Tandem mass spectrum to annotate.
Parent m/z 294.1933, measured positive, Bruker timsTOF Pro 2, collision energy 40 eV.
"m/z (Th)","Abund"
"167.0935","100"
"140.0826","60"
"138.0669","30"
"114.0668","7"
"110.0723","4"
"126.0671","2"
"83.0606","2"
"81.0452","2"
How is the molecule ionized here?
[M+H]+
What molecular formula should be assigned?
C14H23N5O2
Tentative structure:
CC1CCCCN1C(=O)CN1CCn2c(nn(C)c2=O)C1
Give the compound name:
2-methyl-7-[2-(2-methylpiperidin-1-yl)-2-oxoethyl]-2H,3H,5H,6H,7H,8H-[1,2,4]triazolo[4,3-a]pyrazin-3-one
